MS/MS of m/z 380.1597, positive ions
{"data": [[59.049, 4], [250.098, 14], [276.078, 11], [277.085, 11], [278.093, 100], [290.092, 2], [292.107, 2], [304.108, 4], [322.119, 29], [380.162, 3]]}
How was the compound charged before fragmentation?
[M+H]+
Enter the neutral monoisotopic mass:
379.1532
Formulas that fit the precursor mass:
C13H26Cl2F3N5 (+1.8 ppm), C14H23F6N3S (+1.9 ppm), C21H21N3O4 (-2.1 ppm), C21H27ClFNS (-3.3 ppm), C15H27Cl2N5O2 (-4.6 ppm); 43 CHNOPSFCl formulas within 5 ppm
What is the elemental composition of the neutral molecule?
C21H21N3O4
Predicted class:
Benzodiazines
Substructure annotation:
alcohol; methoxy; aniline nitrogen; benzene ring; pyrimidine; alkyne
Give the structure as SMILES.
n1cnc(Nc2cccc(C#C)c2)c2cc(OCCO)c(OCCOC)cc12
Instrument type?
Orbitrap ID-X
CE:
NCE 45
